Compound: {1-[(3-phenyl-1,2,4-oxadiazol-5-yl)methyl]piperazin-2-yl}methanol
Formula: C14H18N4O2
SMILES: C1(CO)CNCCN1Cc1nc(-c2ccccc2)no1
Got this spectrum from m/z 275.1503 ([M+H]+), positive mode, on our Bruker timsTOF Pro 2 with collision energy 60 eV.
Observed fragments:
strong (>30%): 83.061 [C4H7N2+] 84.069 [C4H8N2+] 86.060 [C4H8NO+] 98.084 [C5H10N2+]
medium (5-30%): 82.065 [C5H8N+] 85.077 [C4H9N2+] 97.076 [C5H9N2+] 100.076 [C5H10NO+] 111.093 [C6H11N2+] 114.079 [C5H10N2O+] 129.103 [C6H13N2O+]
weak (<5%): 70.065 [C4H8N+]
